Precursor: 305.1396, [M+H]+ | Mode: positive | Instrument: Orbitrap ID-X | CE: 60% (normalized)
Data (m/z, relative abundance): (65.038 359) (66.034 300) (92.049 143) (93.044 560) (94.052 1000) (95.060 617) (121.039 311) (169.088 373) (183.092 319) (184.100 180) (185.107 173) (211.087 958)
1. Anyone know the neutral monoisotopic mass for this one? 304.1324
2. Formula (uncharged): C18H16N4O
3. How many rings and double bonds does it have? 13
4. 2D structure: Cc1nnccc1C(=O)Nc1ccc(Cc2ccncc2)cc1
